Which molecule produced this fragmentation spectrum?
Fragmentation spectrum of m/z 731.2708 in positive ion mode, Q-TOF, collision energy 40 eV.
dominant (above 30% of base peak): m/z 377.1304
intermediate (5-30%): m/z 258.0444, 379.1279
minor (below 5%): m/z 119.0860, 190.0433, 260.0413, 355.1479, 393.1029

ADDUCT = [2M+Na]+
FORMULA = C20H22N2O2S
SMILES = Cc1ccc(CS(=O)Cc2noc(Cc3ccccc3C)n2)cc1C
NAME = 3-{[(3,4-dimethylphenyl)methanesulfinyl]methyl}-5-[(2-methylphenyl)methyl]-1,2,4-oxadiazole
